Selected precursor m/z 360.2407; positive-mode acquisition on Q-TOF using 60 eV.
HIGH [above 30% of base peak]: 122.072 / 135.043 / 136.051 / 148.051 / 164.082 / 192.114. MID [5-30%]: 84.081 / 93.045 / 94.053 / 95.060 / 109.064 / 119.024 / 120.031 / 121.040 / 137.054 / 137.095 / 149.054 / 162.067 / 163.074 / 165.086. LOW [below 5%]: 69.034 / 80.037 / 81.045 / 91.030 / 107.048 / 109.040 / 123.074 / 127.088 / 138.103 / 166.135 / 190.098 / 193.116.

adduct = [M+H]+
neutral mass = 359.2321
precursor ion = C19H30N5O2+
fragments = 192.114 C10H14N3O+; 164.082 C8H10N3O+; 148.051 C7H6N3O+; 136.051 C6H6N3O+; 122.072 C6H8N3+
diagnostic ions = 84.081 = tetrahydropyridinium (piperidine type)
formula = C19H29N5O2
rdbe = 8
groups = amide; aniline nitrogen; urea; pyridine; piperidine
smiles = c1cc(NC(=O)NC2CCN(C(=O)C3CC3)CC2)cnc1N(CC)CC
name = 1-(1-cyclopropanecarbonylpiperidin-4-yl)-3-[6-(diethylamino)pyridin-3-yl]urea
